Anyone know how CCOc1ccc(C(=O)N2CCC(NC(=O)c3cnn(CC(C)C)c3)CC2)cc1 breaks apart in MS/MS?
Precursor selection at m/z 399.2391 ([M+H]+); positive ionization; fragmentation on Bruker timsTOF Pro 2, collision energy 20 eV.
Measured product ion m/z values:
| m/z | rel. int. | ion |
|---|---|---|
| 121.030 | 5 | C7H5O2+ |
| 149.061 | 100 | C9H9O2+ |
| 151.088 | 8 | C8H11N2O+ |
| 231.150 | 3 | C14H19N2O+ |
| 233.177 | 5 | C13H21N4+ |
| 399.240 | 28 | C22H31N4O3+ |
